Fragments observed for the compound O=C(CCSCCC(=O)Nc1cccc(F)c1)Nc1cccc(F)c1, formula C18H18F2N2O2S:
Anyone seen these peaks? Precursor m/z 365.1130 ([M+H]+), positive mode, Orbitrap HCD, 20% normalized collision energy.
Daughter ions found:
LARGE (30-100%): [143.016 [C6H7O2S+]]
MEDIUM (5-30%): [254.064 [C12H13FNO2S+]; 115.021 [C5H7OS+]; 55.018 [C3H3O+]; 166.066 [C9H9FNO+]]
